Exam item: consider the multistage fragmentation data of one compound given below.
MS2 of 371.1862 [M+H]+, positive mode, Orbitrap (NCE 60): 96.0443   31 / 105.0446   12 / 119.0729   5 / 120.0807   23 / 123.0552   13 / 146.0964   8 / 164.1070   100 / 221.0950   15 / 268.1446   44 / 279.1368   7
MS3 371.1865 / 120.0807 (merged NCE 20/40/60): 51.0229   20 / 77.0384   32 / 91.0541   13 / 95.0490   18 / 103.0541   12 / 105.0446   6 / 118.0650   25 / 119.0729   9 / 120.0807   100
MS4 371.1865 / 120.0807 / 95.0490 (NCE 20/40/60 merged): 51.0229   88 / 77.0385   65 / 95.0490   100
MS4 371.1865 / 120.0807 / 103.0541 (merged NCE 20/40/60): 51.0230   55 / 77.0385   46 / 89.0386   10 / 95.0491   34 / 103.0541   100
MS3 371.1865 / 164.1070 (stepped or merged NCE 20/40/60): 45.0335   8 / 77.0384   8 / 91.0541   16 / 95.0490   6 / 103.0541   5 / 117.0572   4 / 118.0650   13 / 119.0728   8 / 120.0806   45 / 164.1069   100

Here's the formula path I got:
C23H23N4O+, minus C15H13N3O gives C8H10N+, minus H3N gives C8H7+
C23H23N4O+, minus C13H9N3 gives C10H14NO+
- Write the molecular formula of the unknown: C23H22N4O
- SMILES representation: c1ccc(Nc2c(-c3ccc(N4CCOCC4)cc3)nc3ccccn23)cc1
